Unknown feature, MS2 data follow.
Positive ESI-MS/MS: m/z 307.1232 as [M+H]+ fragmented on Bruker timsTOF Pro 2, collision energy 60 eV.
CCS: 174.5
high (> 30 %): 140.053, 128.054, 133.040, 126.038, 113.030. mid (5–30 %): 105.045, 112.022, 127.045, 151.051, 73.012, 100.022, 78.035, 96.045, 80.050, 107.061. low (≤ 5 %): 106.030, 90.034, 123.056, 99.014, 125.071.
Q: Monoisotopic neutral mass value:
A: 306.1150
Q: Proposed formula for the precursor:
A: C14H19N4O2S+
Q: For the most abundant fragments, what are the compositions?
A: 140.053 C7H10NS+, 133.040 C7H5N2O+, 128.054 C6H10NS+
Q: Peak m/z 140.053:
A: C7H10NS+
Q: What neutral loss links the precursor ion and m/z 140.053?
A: C7H9N3O2
Q: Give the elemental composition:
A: C14H18N4O2S
Q: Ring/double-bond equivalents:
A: 8
Q: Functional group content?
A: urea; pyridine; thiazole
Q: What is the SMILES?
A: C(NC(=O)Nc1c[nH]c(=O)c(C)c1)C(C)c1nc(C)cs1
